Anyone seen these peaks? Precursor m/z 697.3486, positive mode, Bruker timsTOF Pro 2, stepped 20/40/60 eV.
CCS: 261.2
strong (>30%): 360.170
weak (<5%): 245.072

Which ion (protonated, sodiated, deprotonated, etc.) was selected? [2M+Na]+
From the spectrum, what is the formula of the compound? C17H24FN3O3
What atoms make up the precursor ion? C34H48F2N6NaO6+
Can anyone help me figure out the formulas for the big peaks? 245.072 C13H10FN2O2+
Groups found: amide, methoxy, urea, benzene ring, piperidine, aryl fluoride
Resolved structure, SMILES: C(=O)(Cc1ccc(F)cc1)NCCNC(=O)N1CCCC(OC)C1
